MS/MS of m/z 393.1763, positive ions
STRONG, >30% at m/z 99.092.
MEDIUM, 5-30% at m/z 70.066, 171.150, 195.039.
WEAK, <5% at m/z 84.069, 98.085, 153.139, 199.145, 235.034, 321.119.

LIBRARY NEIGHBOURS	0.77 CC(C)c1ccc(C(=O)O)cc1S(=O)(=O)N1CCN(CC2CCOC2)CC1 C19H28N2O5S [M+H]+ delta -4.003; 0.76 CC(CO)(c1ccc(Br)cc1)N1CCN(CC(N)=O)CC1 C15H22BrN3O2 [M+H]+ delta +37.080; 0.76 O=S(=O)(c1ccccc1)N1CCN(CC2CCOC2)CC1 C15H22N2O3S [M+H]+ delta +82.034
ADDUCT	[M+H]+
FORMULA	C19H25FN4O2S
PRECURSOR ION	C19H26FN4O2S+
SMILES	CC(C)(CO)N1CCN(CC(=O)Nc2nc(-c3ccc(F)cc3)cs2)CC1
INSTRUMENT	Bruker timsTOF Pro 2
COLLISION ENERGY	40 eV
CCS	201.0
